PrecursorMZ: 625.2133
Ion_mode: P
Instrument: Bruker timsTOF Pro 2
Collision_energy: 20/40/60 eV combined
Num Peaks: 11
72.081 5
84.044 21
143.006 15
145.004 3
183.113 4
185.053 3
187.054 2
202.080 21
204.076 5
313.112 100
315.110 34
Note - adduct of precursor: [2M+H]+. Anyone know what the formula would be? C15H18ClFN2O2. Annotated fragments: 313.112 C15H19ClFN2O2+; 84.044 C4H6NO+; 72.081 C4H10N+. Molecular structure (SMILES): CC(C)(CNC(=O)C1CCC(=O)N1)c1c(F)cccc1Cl. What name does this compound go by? N-[2-(2-chloro-6-fluorophenyl)-2-methylpropyl]-5-oxopyrrolidine-2-carboxamide.
